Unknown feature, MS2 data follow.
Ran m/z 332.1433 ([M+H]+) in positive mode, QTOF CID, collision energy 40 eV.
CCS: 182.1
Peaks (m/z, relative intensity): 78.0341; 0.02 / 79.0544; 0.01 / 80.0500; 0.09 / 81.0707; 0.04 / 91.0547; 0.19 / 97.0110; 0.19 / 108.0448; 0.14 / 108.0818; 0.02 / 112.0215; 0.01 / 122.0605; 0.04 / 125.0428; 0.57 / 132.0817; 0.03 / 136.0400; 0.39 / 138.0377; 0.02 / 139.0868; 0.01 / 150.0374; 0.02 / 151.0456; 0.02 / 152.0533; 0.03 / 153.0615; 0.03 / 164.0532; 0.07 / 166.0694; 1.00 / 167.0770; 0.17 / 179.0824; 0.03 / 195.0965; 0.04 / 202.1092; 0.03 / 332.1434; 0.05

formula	C17H21N3O2S
smiles	Cc1nc2c(s1)CCCC2CN(C)C(=O)c1ccn(C)c(=O)c1
